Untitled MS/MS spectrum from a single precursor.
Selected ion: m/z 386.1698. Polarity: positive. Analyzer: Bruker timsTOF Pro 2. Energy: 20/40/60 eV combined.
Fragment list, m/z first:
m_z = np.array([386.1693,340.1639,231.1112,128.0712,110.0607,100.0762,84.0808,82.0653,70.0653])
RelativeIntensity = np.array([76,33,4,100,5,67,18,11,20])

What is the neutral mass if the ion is [M+H]+? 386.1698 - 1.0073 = 385.1625 Da.
Mass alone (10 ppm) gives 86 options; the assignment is C18H22F3N3O3, error +3.1 ppm, RDBE 8.
Which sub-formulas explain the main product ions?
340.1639 C17H21F3N3O+, loss of formic acid (or H2O + CO) (CH2O2)
231.1112 C11H14F3N2+, loss of C7H9NO3
128.0712 C6H10NO2+, loss of C12H13F3N2O
100.0762 C5H10NO+, loss of C13H13F3N2O2
84.0808 C5H10N+, loss of C13H13F3N2O3
82.0653 C5H8N+, loss of C13H15F3N2O3
70.0653 C4H8N+, loss of C14H15F3N2O3; pyrrolinium (proline/pyrrolidine immonium)
Which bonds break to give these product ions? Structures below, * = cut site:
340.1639 *C1CCCN1CC(=O)N1CCN(c2cccc(C(F)(F)F)c2)CC1
231.1112 *N1CCN(c2cccc(C(F)(F)F)c2)CC1
128.0712 *CN1CCCC1C(=O)O
100.0762 *C(=O)C1CCCN1*
Formula C18H22F3N3O3 - structure O=C(O)C1CCCN1CC(=O)N1CCN(c2cccc(C(F)(F)F)c2)CC1.
